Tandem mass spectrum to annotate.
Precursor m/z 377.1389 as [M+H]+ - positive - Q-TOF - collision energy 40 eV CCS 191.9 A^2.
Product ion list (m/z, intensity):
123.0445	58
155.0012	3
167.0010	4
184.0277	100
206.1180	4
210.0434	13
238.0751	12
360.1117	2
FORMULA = C18H21ClN4O3
SMILES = Cc1cc(C)c(C(=O)NC2CCN(c3ncc(C(N)=O)cc3Cl)CC2)o1
